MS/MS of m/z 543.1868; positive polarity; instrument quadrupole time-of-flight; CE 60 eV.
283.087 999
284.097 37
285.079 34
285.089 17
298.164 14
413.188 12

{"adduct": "[2M+Na]+", "formula": "C14H16N2OS"}
